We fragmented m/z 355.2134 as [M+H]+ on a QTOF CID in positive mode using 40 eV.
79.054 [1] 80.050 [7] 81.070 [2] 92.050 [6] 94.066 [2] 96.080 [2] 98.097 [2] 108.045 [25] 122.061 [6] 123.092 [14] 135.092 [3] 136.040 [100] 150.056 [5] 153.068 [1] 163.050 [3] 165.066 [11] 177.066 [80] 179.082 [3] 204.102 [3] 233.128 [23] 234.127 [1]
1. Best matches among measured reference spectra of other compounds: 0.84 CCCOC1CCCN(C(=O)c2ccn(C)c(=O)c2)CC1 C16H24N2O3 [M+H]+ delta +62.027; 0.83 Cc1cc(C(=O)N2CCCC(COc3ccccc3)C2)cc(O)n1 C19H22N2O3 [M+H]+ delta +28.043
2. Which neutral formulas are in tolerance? C20H26N4O2 (+1.5 ppm), C10H24F2N10O2 (+2.7 ppm), C12H27FN6O5 (+9.7 ppm); 41 CHNOPSFCl formulas within 10 ppm
3. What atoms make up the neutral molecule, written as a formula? C20H26N4O2
4. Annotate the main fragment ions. 233.128 C13H17N2O2+, 177.066 C9H9N2O2+, 165.066 C8H9N2O2+, 136.040 C7H6NO2+, 123.092 C7H11N2+, 108.045 C6H6NO+, 92.050 C6H6N+, 80.050 C5H6N+
5. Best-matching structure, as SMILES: Cc1cc(C(=O)N2CCCC(N(C)Cc3ccccn3)CC2)cc(O)n1
